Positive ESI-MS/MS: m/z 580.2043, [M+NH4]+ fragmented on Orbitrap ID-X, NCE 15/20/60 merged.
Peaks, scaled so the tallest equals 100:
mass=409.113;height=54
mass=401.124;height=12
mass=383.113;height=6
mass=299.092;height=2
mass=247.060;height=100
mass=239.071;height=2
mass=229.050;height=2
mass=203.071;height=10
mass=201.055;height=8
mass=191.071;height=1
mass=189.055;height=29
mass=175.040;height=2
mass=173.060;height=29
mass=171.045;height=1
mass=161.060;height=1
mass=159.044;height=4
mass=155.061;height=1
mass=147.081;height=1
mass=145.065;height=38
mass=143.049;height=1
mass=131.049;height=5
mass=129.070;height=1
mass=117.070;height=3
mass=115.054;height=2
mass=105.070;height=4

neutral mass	562.1686
precursor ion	C27H34NO13+
fragments	409.113 C19H21O10+, 247.060 C13H11O5+, 189.055 C11H9O3+, 173.060 C11H9O2+, 145.065 C10H9O+
formula	C27H30O13
rdbe	13
class	Lignans, neolignans and related compounds / Lignan glycosides
np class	Shikimates and Phenylpropanoids > Lignans
groups	lactone; phenol; alcohol; methoxy; glycoside; benzene ring
smiles	COc1cc(C2c3cc4c(c(OC5OC(CO)C(O)C(O)C5O)c3CC3COC(=O)C32)OCO4)cc(OC)c1O
name	alpha-peltatin-beta-D-glucoside
reported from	Podophyllum peltatum
